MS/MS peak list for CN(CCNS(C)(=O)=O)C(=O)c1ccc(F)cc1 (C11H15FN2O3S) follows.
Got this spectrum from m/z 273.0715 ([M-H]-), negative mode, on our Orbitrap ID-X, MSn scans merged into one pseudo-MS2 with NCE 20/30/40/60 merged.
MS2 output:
           m/z    intensidade     atribuição
       63.9623              3           O2S-
       75.0240             10          C6H3-
       78.9733              4         HNO2S-
       93.0345              3
       93.9968              4       CH4NO2S-
       95.0302            100         C6H4F-
      152.0516             55       C8H7FNO-
      273.0719             26  C11H14FN2O3S-
